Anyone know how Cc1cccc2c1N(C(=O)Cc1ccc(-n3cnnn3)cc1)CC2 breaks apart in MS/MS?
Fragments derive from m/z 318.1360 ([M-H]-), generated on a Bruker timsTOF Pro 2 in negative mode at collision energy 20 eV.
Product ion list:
strong (>30%): 157.041 129.046
medium (5-30%): 132.082 185.045 263.118
weak (<5%): 130.064 130.055 290.128
Ion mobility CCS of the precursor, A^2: 182.7
